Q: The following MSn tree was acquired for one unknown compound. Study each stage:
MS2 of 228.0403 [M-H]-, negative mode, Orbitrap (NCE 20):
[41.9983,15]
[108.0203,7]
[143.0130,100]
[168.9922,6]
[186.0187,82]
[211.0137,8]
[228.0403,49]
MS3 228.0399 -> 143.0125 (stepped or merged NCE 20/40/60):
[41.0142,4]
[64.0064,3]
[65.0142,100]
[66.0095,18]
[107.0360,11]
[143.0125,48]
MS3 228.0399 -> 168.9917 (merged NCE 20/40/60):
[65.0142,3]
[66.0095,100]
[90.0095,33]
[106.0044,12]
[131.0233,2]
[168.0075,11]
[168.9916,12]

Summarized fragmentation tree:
C6H7ClN7O- -(C2H3N3O)-> C4H4ClN4-
C6H7ClN7O- -(CH5N3)-> C5H2ClN4O-
Best-fit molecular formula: C6H8ClN7O
Record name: Amiloride
Assigned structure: NC(N)=NC(=O)c1nc(Cl)c(N)nc1N
